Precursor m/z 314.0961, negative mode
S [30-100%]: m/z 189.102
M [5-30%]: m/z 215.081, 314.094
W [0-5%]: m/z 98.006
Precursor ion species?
[M-H]-
Molecular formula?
C16H17N3O2S
Moieties:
amide; urea; benzene ring; thiophene
Structure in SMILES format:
CCNC(=O)C1Cc2ccccc2N1C(=O)Nc1cccs1
MS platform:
Orbitrap ID-X
Energy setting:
15% (normalized)
